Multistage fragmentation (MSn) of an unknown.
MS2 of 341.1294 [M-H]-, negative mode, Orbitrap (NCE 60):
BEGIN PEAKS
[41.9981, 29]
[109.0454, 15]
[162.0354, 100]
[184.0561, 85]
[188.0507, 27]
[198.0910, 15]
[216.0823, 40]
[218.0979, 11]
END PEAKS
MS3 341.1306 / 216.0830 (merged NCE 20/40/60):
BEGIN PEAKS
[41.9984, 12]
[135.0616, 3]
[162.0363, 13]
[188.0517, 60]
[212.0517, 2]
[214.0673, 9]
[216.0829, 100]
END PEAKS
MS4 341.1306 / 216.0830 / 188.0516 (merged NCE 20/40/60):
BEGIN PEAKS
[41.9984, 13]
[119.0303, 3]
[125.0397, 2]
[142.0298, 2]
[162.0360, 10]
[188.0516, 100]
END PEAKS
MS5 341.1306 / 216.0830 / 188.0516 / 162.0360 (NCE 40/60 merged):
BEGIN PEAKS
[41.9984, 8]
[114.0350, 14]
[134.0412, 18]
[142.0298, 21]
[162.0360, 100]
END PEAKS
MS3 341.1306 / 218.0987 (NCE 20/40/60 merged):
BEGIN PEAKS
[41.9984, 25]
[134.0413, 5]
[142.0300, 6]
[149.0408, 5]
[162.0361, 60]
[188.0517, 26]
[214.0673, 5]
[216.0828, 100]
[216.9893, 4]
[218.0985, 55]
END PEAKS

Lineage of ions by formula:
C19H18FN2O3-, minus C6H5NO2 gives C13H13FNO-
Q: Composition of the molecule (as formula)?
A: C19H19FN2O3
Q: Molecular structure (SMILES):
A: C1CCCC(Cc2ccc(F)cc2)N1C(=O)c1cccc(C(=O)O)n1
